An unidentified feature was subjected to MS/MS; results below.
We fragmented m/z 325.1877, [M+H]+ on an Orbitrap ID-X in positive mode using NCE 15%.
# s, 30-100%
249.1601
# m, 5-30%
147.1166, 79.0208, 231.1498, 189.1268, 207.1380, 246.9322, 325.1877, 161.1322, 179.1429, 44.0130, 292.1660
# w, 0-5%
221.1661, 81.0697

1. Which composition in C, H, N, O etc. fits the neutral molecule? C15H24N4O4
2. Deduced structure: NC(=O)c1noc(C(CCCC2CCCCC2)CC(=O)NO)n1
